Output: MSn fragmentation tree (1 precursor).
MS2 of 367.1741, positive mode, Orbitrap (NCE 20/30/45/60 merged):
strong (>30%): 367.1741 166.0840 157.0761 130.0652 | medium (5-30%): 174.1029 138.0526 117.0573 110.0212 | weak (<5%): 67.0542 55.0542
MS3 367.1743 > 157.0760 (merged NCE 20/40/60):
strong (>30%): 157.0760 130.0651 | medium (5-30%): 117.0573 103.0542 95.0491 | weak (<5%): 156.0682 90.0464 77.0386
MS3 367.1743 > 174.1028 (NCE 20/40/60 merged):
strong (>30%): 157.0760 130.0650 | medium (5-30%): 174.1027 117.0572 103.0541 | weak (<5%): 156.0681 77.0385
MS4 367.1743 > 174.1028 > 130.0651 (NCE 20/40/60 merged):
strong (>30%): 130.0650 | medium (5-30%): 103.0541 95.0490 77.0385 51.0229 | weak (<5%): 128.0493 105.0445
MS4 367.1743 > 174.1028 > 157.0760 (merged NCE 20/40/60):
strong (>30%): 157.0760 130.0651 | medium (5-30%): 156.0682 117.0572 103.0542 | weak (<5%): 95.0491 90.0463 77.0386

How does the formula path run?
C18H22F3N4O+ -(C8H13F3N2O)-> C10H9N2+
C18H22F3N4O+ -(C8H10F3NO)-> C10H12N3+ -(CH4N2)-> C9H8N+
C18H22F3N4O+ -(C8H10F3NO)-> C10H12N3+ -(H3N)-> C10H9N2+
1. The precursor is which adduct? [M+H]+
2. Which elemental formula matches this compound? C18H21F3N4O
3. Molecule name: N-{[2-(1H-pyrazol-1-yl)phenyl]methyl}-1-(2,2,2-trifluoroethyl)piperidine-3-carboxamide
4. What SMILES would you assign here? O=C(NCc1ccccc1-n1cccn1)C1CCCN(CC(F)(F)F)C1
